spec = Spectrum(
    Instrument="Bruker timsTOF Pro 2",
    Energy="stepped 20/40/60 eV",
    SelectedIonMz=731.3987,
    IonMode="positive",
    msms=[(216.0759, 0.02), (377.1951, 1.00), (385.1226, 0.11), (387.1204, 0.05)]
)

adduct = [2M+Na]+
formula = C20H26N4O2
fragments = 377.1951 C20H26N4NaO2+
smiles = Cc1cc(C)c2c(c1)CCN(C(=O)Nc1ccnn1CC1CCOC1)C2
name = 6,8-dimethyl-N-{1-[(oxolan-3-yl)methyl]-1H-pyrazol-5-yl}-1,2,3,4-tetrahydroisoquinoline-2-carboxamide
